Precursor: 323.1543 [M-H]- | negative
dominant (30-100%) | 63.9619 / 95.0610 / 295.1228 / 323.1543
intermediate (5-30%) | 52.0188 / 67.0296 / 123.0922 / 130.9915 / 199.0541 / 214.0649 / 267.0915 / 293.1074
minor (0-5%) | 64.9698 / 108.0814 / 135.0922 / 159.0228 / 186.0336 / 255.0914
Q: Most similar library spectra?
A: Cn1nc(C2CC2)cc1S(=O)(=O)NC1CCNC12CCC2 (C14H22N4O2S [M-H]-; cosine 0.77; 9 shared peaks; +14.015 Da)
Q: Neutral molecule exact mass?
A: 324.1620
Q: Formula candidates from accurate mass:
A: C13H26FN2O4P (+0.5 ppm), C15H24N4O2S (-1.3 ppm), C15H21F5N2 (-2.8 ppm), C14H28O6S (+2.8 ppm), C23H20N2 (-3.3 ppm); 14 CHNOPSFCl formulas within 5 ppm
Q: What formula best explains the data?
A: C15H24N4O2S
Q: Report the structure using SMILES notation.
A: O=S(=O)(NC1CCNC12CCC2)c1ccnn1CC1CCC1
Q: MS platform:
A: Orbitrap ID-X
Q: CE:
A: NCE 45%
